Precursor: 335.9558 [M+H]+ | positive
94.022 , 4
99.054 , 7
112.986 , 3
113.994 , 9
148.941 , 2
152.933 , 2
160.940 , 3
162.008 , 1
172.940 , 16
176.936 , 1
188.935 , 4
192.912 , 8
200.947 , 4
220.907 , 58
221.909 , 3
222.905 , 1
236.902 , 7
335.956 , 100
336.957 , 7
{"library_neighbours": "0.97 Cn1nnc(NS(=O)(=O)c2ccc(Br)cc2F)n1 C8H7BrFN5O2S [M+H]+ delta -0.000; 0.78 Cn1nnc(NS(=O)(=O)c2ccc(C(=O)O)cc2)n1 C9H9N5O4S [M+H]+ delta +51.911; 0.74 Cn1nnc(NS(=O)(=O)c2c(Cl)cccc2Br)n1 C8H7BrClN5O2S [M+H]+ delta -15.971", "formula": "C8H7BrFN5O2S", "rdbe": "7", "smiles": "Fc1ccc(S(=O)(=O)Nc2nnn(C)n2)c(Br)c1", "instrument": "Bruker timsTOF Pro 2", "collision_energy": "stepped 20/40/60 eV", "ccs": "155.6"}
